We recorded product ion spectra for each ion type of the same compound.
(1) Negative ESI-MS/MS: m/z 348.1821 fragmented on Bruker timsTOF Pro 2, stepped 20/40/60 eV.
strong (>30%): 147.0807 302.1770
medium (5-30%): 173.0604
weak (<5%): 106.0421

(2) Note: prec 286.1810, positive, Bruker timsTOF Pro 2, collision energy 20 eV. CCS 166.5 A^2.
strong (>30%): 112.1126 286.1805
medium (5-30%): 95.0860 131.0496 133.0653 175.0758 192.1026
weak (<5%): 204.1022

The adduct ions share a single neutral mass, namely 303.1839 from 348.1821 as [M+HCOO]-; 303.1843 from 286.1810 as [M+H-H2O]+.
Composition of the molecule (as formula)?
C18H25NO3
Fragment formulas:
from the [M+H-H2O]+ precursor, 192.1026 C11H14NO2+, 133.0653 C9H9O+, 131.0496 C9H7O+, 112.1126 C7H14N+, 95.0860 C7H11+
In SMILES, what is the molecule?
O=C(CC1CCOc2ccccc21)NCC1(O)CCCCC1
